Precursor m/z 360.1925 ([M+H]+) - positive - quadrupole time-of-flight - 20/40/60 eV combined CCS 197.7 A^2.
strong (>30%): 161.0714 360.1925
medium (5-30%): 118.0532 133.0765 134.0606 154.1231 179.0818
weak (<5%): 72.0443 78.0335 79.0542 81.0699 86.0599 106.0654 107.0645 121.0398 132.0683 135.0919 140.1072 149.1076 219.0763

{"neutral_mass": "359.1845", "precursor_ion": "C19H26N3O4+", "fragments": "179.0818 C9H11N2O2+, 161.0714 C9H9N2O+, 154.1231 C9H16NO+", "formula": "C19H25N3O4", "rdbe": "9", "groups": "ester, amide, pyridine, morpholine", "smiles": "O=C(OCC(=O)N1CCOC2CCCCC21)c1ccc(NC2CC2)nc1"}
